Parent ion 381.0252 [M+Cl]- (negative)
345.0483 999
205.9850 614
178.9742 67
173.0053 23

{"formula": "C15H14N4O2S2", "fragments": "345.0483 C15H13N4O2S2-; 205.9850 C8H4N3S2-", "neutral_losses": "ClH (hydrogen chloride) to 345.0483", "smiles": "C=CC1OCCC1NC(=O)Nc1nc2ccc3scnc3c2s1", "instrument": "Orbitrap ID-X, MSn scans merged into one pseudo-MS2", "collision_energy": "merged NCE 15/20/40/60"}
